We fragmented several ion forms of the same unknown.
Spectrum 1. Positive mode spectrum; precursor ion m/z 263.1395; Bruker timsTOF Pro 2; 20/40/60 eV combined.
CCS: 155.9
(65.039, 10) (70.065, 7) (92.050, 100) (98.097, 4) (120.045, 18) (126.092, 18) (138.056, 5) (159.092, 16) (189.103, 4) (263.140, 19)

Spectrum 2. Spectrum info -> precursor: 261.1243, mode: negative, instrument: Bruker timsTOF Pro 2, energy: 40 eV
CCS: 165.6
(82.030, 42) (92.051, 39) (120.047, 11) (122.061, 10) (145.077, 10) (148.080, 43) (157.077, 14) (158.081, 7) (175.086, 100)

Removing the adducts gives 262.1322 from 263.1395 as [M+H]+; 262.1316 from 261.1243 as [M-H]-.
1. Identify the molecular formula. C14H18N2O3
2. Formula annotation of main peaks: from the [M+H]+ precursor, 159.092 C10H11N2+; 126.092 C7H12NO+; 120.045 C7H6NO+; 92.050 C6H6N+; 70.065 C4H8N+
3. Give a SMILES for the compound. Cc1cccc(C(=O)N(CC(C)C(=O)O)C2CC2)n1
